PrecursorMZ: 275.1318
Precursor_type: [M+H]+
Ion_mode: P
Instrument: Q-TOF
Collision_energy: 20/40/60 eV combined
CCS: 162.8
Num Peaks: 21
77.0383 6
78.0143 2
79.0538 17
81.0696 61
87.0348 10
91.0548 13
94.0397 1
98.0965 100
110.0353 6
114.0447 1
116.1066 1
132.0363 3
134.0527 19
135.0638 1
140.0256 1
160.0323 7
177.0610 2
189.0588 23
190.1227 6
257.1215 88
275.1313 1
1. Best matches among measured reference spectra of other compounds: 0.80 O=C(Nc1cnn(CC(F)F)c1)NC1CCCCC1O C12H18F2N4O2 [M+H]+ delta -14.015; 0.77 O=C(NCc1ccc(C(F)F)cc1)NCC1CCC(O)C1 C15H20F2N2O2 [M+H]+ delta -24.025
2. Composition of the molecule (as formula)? C11H16F2N4O2
3. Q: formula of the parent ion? C11H17F2N4O2+
4. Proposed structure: FC(F)n1cc(NC(=O)NCC2CCCC2O)cn1
